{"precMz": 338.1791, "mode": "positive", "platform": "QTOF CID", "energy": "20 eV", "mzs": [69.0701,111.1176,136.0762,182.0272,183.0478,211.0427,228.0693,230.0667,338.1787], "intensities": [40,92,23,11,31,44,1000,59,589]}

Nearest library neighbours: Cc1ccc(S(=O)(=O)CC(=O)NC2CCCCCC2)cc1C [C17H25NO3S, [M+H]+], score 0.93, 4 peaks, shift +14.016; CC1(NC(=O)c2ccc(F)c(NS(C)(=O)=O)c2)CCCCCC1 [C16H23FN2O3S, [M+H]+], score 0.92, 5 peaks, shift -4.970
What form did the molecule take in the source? [M+H]+
Candidate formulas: C15H28FNO4S (-1.4 ppm), C18H27NO3S (+2.0 ppm), C10H23N7O6 (+2.5 ppm), C16H29F2NS2 (+2.6 ppm), C16H26F3NOS (+9.2 ppm); 31 CHNOPSFCl formulas within 10 ppm
Provide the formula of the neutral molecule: C18H27NO3S
Major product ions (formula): 228.0693 C10H14NO3S+, 211.0427 C10H11O3S+, 111.1176 C8H15+
What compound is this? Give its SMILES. CCS(=O)(=O)c1ccc(CC(=O)NC2C(C)CCCC2C)cc1
